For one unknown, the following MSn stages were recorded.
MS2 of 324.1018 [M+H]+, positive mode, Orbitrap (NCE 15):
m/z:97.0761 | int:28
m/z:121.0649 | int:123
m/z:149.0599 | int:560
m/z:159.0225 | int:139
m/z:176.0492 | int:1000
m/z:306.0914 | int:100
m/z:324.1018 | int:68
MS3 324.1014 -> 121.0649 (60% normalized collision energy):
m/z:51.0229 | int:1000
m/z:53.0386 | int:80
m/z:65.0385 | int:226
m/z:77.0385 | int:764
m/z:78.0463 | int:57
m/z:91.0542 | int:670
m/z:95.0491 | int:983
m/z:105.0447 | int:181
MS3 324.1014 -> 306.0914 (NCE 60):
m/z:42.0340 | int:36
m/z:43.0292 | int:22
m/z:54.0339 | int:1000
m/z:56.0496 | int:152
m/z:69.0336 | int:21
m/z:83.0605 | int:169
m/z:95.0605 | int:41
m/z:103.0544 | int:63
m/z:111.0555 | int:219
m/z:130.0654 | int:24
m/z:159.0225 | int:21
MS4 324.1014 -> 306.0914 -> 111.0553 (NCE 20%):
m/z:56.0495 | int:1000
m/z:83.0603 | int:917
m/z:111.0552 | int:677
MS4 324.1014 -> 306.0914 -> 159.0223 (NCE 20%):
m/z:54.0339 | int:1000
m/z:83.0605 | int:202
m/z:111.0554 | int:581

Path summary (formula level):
C14H18N3O4S+ -(C6H9N3O3S)-> C8H9O+
C14H18N3O4S+ -(H2O)-> C14H16N3O3S+ -(C9H9NO)-> C5H7N2O2S+
{"formula": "C14H17N3O4S", "smiles": "c1ccc(CC(=O)O)c(CNS(=O)(=O)c2c(C)cnn2C)c1"}
